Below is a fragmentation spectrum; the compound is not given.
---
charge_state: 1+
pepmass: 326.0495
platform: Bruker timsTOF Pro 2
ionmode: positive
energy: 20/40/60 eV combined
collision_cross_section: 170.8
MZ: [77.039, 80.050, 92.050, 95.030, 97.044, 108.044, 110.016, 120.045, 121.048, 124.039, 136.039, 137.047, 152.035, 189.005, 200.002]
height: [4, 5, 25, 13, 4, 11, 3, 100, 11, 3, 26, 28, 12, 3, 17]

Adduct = [M+H]+
Fragments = 137.047 C7H7NO2+; 136.039 C7H6NO2+; 120.045 C7H6NO+
Formula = C14H12FNO5S
Smiles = COc1ccc(F)cc1S(=O)(=O)Nc1ccc(C(=O)O)cc1
Name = 4-(5-fluoro-2-methoxybenzenesulfonamido)benzoic acid
